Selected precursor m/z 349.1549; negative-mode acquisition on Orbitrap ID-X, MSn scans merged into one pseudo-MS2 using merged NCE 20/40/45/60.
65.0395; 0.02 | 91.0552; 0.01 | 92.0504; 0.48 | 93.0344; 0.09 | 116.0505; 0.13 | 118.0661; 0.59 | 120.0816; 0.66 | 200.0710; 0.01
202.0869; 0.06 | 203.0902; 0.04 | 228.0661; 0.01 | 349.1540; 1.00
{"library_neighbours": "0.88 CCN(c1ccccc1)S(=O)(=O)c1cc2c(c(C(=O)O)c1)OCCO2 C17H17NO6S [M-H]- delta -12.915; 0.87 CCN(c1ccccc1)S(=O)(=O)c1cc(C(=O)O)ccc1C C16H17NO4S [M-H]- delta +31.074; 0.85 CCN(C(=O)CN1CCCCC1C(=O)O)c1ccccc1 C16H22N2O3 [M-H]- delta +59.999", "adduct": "[M-H]-", "neutral_mass": "350.1630", "candidate_formulas": "C19H24F2N2S (-1.9 ppm), C21H22N2O3 (-2.5 ppm), C12H24FN6O3P (-2.8 ppm), C14H27FN4OS2 (+3.3 ppm), C14H28ClN4O2P (-4.8 ppm); 27 CHNOPSFCl formulas within 5 ppm", "formula": "C21H22N2O3", "fragments": "202.0869 C12H12NO2-, 120.0816 C8H10N-, 118.0661 C8H8N-, 116.0505 C8H6N-, 92.0504 C6H6N-", "rdbe": "12", "smiles": "CCc1cccc2c1c(O)c(C(=O)N(CC)c1ccccc1)c(=O)n2C", "name": "Paquinimod"}
